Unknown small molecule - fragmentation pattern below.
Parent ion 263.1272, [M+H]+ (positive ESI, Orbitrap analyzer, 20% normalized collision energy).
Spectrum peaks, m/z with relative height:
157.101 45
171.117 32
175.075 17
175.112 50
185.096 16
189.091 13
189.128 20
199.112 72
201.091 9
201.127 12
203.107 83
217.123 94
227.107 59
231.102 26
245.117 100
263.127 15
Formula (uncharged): C15H18O4
Q: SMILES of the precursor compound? C=C1C(=O)OC2C1CCC(C)=C1CCC(=O)OC12C
Chemical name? Psilostachyin B
Predominant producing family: Asteraceae
